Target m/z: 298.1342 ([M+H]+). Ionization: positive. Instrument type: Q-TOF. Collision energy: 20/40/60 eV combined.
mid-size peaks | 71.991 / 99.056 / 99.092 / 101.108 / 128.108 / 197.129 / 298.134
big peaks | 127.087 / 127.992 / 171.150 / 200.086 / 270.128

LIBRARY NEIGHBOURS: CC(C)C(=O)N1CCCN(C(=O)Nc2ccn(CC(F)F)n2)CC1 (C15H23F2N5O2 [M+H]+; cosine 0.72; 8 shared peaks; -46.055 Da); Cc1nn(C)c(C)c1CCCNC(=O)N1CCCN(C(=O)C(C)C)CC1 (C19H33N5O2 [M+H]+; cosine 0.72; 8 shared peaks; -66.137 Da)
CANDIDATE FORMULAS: C11H24ClN3O2S (-2.9 ppm), C12H19N5O2S (+3.3 ppm), C13H20N3O3P (+9.1 ppm); 27 CHNOPSFCl formulas within 10 ppm
FORMULA: C12H19N5O2S
FRAGMENTS: 171.150 C9H19N2O+; 127.992 C3H2N3OS+; 127.087 C6H11N2O+
GROUPS: amide, urea
SMILES: CC(C)C(=O)N1CCCN(C(=O)Nc2cnns2)CC1
